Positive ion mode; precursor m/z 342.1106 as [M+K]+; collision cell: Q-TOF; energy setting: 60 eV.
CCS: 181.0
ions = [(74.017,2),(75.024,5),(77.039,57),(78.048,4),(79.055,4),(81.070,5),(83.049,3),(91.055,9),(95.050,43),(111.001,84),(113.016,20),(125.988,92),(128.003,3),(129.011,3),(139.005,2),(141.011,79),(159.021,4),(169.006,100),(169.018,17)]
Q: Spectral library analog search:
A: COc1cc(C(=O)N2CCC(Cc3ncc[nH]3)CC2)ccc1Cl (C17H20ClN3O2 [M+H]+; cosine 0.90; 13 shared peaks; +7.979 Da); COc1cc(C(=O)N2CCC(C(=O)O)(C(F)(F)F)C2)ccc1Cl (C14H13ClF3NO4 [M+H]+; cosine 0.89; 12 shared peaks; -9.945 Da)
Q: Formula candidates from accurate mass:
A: C10H21N7O2S (-1.0 ppm), C17H21NO4 (+1.3 ppm), C17H22ClN3 (-9.2 ppm); 23 CHNOPSFCl formulas within 10 ppm
Q: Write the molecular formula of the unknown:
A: C17H21NO4
Q: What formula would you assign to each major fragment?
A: 169.018 C10H3NO2+, 169.006 C9H6KO+, 95.050 C6H7O+, 91.055 C7H7+, 77.039 C6H5+
Q: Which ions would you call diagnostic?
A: 91.055 = benzyl/tropylium; 77.039 = phenyl
Q: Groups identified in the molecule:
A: lactone, amide, benzene ring
Q: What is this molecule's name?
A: 3-[2-(2,2-dimethyl-1,4-oxazepan-4-yl)-2-oxoethyl]-1,3-dihydro-2-benzofuran-1-one
Q: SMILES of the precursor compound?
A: CC1(C)CN(C(=O)CC2OC(=O)c3ccccc32)CCCO1
